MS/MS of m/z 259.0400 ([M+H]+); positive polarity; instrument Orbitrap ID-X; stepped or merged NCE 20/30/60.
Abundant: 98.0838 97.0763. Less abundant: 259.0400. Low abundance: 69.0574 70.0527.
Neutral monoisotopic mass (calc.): 258.0327. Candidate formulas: C11H12Cl2N2O (+0.2 ppm), C12H9F3OS (+0.4 ppm), C14H7FO4 (-0.4 ppm); 20 CHNOPSFCl formulas within 5 ppm. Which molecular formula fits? C11H12Cl2N2O. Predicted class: Halobenzenes. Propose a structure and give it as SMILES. c1ccc(Cl)c(OC(C)C2=NCCN2)c1Cl. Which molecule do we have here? Lofexidine.
